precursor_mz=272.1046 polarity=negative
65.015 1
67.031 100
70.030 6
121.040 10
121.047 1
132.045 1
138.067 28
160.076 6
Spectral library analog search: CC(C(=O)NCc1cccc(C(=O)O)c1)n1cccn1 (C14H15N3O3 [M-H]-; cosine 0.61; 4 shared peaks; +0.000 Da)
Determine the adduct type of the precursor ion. [M-H]-
Neutral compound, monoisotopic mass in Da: 273.1113
Candidate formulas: C6H17ClFN7O2 (+0.9 ppm), C14H15N3O3 (+2.0 ppm), C11H16FN3O4 (-2.2 ppm), C13H20ClNO3 (-4.7 ppm), C10H21ClFNO4 (-8.9 ppm); 25 CHNOPSFCl formulas within 10 ppm
What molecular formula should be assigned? C14H15N3O3
Anyone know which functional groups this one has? carboxylic acid; amide; benzene ring; pyrazole
In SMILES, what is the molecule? O=C(CCn1cccn1)NCc1cccc(C(=O)O)c1
Instrument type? Bruker timsTOF Pro 2
Collision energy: 40 eV
Collision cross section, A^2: 163.5
